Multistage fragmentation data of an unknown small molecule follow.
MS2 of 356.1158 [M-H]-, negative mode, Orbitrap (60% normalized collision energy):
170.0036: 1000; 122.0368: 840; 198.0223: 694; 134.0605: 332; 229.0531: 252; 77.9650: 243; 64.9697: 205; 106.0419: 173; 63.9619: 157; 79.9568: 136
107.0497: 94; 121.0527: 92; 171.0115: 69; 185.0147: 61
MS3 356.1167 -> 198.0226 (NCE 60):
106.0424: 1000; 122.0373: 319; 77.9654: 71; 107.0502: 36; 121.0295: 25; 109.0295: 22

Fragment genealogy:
C16H22NO6S- -(C8H14O3)-> C8H8NO3S-
1. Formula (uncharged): C16H23NO6S
2. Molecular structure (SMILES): COCCOc1ccc(S(=O)(=O)N2CCCC(C(=O)O)C2)cc1C
